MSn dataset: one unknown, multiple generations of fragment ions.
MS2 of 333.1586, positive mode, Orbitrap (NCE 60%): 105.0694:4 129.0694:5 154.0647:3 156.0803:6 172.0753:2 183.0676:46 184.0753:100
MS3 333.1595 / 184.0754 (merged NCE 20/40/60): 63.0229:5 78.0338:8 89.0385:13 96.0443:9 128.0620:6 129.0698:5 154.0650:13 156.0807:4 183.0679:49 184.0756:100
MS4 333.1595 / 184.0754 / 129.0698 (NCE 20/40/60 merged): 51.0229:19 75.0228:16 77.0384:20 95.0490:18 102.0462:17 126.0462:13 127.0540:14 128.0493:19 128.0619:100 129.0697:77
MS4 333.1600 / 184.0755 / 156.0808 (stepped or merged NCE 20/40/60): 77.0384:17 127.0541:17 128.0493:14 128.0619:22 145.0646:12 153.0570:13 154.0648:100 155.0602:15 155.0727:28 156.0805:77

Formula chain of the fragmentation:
C21H21N2O2+, minus C9H11NO gives C12H10NO+, minus C2HNO gives C10H9+
C21H21N2O2+, minus C9H11NO gives C12H10NO+, minus CO gives C11H10N+
{"adduct": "[M+H]+", "formula": "C21H20N2O2", "smiles": "Cc1cccc(CC(=O)NCc2cccc(Oc3ccccn3)c2)c1"}
